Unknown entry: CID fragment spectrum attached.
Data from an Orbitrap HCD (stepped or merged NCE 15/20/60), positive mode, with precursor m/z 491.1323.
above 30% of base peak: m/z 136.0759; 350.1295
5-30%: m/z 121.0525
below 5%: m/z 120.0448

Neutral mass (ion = [M+H]+): 491.1323 - 1.0073 = 490.1250 Da.
formula_candidates=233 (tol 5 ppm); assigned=C23H26N2O6S2; error=+3.7 ppm; rdbe=12
Annotated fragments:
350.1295 C17H22N2O4S+, loss of C6H5O2S
136.0759 C8H10NO+, loss of C15H17NO5S2
121.0525 C7H7NO+, loss of C16H20NO5S2
120.0448 C7H6NO+, loss of C16H21NO5S2
Suggested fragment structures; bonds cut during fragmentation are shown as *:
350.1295 *N(CC(O)CN(c1ccccc1)S(C)(=O)=O)c1ccccc1OC
121.0525 *N(*)c1ccccc1OC
120.0448 *N(*)c1ccccc1OC
Structure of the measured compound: N-{2-hydroxy-3-[(methylsulfonyl)(phenyl)amino]propyl}-N-(2-methoxyphenyl)benzenesulfonamide, C23H26N2O6S2, COc1ccccc1N(CC(O)CN(c1ccccc1)S(C)(=O)=O)S(=O)(=O)c1ccccc1.
